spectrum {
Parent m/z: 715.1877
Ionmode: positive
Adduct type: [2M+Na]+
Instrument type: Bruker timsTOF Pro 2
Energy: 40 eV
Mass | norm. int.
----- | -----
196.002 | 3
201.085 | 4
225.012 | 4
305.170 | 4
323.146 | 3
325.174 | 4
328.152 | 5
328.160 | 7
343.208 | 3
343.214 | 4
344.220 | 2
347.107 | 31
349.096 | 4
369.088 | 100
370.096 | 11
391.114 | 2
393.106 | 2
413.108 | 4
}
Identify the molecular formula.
C17H18N2O4S
Structural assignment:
c1cccc(C2CN(C(=O)c3csc(COC)n3)CC2C(=O)O)c1
What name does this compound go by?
rac-(3R,4R)-1-[2-(methoxymethyl)-1,3-thiazole-4-carbonyl]-4-phenylpyrrolidine-3-carboxylic acid
